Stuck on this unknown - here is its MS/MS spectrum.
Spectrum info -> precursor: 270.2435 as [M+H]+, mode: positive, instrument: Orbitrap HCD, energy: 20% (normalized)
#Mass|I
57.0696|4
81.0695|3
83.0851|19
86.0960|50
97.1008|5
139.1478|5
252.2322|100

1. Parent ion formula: C16H32NO2+
2. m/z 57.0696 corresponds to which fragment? C4H9+
3. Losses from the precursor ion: H2O (water) to 252.2322
4. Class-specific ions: 57.0696 = butyl cation
5. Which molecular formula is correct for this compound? C16H31NO2
6. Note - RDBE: 2
7. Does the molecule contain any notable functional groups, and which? amide; alcohol
8. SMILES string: CCCCC1CCC(C(=O)NCC(C)(O)CC)CC1
